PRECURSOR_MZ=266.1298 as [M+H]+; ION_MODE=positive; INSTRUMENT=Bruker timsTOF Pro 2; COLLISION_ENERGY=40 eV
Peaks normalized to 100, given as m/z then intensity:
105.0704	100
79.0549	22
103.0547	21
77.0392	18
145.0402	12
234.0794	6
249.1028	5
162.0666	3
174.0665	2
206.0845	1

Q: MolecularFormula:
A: C16H15N3O
Q: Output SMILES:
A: O=c1[nH]c(NCCc2ccccc2)nc2ccccc12
